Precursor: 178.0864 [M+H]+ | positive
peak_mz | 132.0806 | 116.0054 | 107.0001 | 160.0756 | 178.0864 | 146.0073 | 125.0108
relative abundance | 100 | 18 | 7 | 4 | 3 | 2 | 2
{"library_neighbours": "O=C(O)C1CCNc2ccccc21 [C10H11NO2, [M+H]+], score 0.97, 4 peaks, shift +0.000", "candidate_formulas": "C10H11NO2 (+0.8 ppm)", "formula": "C10H11NO2", "precursor_ion": "C10H12NO2+", "neutral_losses": "H2O (water) to 160.0756; CH2O2 (formic acid (or H2O + CO)) to 132.0806", "groups": "carboxylic acid, aniline nitrogen, benzene ring", "smiles": "O=C(O)C1(Nc2ccccc2)CC1", "instrument": "Orbitrap ID-X", "collision_energy": "NCE 20%"}
